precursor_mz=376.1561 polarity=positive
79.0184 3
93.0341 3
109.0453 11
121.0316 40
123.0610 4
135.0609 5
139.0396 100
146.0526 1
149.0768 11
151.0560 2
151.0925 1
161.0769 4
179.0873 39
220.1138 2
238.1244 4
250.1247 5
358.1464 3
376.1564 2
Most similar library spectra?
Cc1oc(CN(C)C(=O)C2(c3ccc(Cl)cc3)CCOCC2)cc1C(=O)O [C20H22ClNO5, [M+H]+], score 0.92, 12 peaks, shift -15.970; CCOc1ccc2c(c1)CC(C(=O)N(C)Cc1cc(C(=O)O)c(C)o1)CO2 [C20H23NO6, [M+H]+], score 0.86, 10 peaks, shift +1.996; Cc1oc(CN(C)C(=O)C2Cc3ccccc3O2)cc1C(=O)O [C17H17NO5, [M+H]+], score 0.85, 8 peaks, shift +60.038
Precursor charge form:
[M+H]+
Molecular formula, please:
C20H22FNO5
Assign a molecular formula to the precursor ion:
C20H23FNO5+
Which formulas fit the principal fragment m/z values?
179.0873 C11H12FO+; 149.0768 C10H10F+; 109.0453 C7H6F+
Does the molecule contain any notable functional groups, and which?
carboxylic acid, amide, benzene ring, furan, aryl fluoride
Propose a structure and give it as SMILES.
Cc1oc(CN(C)C(=O)C2(c3ccc(F)cc3)CCOCC2)cc1C(=O)O
Instrument:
Bruker timsTOF Pro 2
Which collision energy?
stepped 20/40/60 eV
Collision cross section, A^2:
184.8
